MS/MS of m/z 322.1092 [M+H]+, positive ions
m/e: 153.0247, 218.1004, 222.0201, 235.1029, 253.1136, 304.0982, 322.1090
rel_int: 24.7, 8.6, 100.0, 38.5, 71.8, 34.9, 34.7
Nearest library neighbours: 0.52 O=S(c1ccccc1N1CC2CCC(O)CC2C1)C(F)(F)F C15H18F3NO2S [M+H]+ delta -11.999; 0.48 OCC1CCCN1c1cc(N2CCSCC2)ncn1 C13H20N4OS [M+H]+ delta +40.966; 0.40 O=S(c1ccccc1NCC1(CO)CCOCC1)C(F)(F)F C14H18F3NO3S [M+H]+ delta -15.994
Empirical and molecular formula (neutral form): C14H18F3NO2S
What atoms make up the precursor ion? C14H19F3NO2S+
What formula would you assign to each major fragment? 253.1136 C13H19NO2S+; 235.1029 C13H17NOS+; 222.0201 C8H7F3NOS+
Assigned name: 4-ethyl-1-(2-trifluoromethanesulfinylphenyl)piperidin-4-ol
Output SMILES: CCC1(O)CCN(c2ccccc2S(=O)C(F)(F)F)CC1
MS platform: Bruker timsTOF Pro 2
Energy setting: 20 eV
Collision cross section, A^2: 160.8
